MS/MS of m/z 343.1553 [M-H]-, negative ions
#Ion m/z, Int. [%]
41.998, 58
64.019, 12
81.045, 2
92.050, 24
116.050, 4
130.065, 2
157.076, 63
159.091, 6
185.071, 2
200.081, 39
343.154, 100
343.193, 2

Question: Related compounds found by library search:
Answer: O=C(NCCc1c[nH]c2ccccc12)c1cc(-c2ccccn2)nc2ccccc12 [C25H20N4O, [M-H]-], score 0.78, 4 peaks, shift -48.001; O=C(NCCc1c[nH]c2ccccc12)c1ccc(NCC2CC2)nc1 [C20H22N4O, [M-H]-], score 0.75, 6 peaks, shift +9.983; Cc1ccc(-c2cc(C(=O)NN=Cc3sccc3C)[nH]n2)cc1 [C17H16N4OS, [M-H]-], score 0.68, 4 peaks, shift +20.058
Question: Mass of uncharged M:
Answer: 344.1637
Question: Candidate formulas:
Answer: C11H26FN4O5P (+0.3 ppm), C15H25ClN4O3 (+3.1 ppm), C21H20N4O (-3.3 ppm); 26 CHNOPSFCl formulas within 5 ppm
Question: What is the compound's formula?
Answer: C21H20N4O
Question: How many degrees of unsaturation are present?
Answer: 14
Question: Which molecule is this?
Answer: N-[2-(1H-indol-3-yl)ethyl]-4-methyl-1-phenyl-1H-pyrazole-5-carboxamide
Question: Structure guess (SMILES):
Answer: [nH]1cc(CCNC(=O)c2c(C)cnn2-c2ccccc2)c2ccccc12
Question: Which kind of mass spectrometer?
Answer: Orbitrap ID-X
Question: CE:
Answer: stepped or merged NCE 20/30/60
